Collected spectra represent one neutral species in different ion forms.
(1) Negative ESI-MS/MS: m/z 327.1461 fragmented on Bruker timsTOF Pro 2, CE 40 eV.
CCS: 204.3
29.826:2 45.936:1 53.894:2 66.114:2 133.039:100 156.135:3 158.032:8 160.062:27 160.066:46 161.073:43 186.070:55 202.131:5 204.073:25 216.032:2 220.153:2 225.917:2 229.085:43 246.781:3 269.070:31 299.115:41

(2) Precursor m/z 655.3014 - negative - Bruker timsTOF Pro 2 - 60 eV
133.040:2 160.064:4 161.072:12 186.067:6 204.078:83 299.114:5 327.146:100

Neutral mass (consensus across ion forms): 328.1534 from 327.1461 as [M-H]-; 328.1543 from 655.3014 as [2M-H]-
Anyone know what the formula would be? C17H20N4O3. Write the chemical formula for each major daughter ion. from the [2M-H]- precursor, 327.146 C17H19N4O3-, 299.114 C15H15N4O3-, 204.078 C10H10N3O2-, 186.067 C10H8N3O-, 161.072 C9H9N2O-. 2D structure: CCn1c(=O)[nH]c2cc(C(=O)NC(C)c3c(C)noc3C)ccc21. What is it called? N-[1-(3,5-dimethyl-1,2-oxazol-4-yl)ethyl]-1-ethyl-2-oxo-2,3-dihydro-1H-1,3-benzodiazole-5-carboxamide.
